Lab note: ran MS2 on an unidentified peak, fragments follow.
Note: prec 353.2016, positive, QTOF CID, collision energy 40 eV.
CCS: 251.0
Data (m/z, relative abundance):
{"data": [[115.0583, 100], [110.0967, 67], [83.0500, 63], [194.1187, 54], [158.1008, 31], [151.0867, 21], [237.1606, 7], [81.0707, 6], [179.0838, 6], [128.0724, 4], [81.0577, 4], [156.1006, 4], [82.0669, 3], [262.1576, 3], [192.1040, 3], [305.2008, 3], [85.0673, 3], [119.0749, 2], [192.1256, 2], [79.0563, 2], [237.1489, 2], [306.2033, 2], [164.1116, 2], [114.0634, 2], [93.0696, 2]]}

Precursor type [M+H]+; M(neutral) = 353.2016 - 1.0073 = 352.1943 Da.
Within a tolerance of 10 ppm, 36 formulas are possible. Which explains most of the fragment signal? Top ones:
C17H28N4O2S +2.9 ppm, 98%
C10H25FN10OS +7.3 ppm, 97%
C12H26F2N8S -7.4 ppm, 81%
C17H28N4O2S accounts for the largest share of fragment intensity and is selected (+2.9 ppm, RDBE 6).
My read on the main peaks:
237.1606 C13H21N2O2+, loss of C4H8N2S
194.1187 C11H16NO2+, loss of C6H13N3S
158.1008 C8H16NS+, loss of C9H13N3O2
151.0867 C8H11N2O+, loss of C9H18N2OS
128.0724 C6H10NO2+, loss of C11H19N3S
115.0583 C6H11S+, loss of C11H18N4O2
110.0967 C7H12N+, loss of C10H17N3O2S
83.0500 C5H7O+, loss of C12H22N4OS
81.0707 C6H9+, loss of C11H20N4O2S
Fragment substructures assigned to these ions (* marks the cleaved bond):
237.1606 *CC1CCOC1C(=O)NCC1(*)CCN(C)CC1
158.1008 *CC1(SC)CCN(C)CC1
151.0867 *C1OCCC1Cn1cccn1
110.0967 *CC1(*)CCN(C)CC1
Result: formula C17H28N4O2S, SMILES CSC1(CNC(=O)C2OCCC2Cn2cccn2)CCN(C)CC1
